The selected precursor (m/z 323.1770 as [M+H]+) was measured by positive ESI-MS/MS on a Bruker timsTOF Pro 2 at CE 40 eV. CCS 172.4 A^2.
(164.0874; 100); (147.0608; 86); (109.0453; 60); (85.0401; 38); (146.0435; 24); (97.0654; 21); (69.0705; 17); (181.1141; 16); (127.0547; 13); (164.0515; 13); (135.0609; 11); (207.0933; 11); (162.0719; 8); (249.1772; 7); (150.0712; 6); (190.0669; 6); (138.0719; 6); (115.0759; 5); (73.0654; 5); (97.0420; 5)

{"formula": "C17H23FN2O3", "precursor_ion": "C17H24FN2O3+", "fragments": "164.0874 C10H11FN+, 147.0608 C10H8F+, 109.0453 C7H6F+, 97.0654 C6H9O+, 85.0401 C3H5N2O+", "rdbe": "7", "smiles": "CCC(CC)(C(=O)O)C(=O)N1CC(N)C(c2cccc(F)c2)C1"}
